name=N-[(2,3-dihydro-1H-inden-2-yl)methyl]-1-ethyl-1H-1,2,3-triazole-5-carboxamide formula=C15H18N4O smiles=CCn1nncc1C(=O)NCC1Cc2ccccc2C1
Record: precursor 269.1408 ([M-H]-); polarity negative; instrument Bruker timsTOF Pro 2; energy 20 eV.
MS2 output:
strong (above 30% of base peak): [96.057 [C4H6N3-], 241.110 [C13H13N4O-], 269.141 [C15H17N4O-]]
medium (5-30%): [68.050 [C4H6N-]]
weak (below 5%): [172.077 [C11H10NO-]]
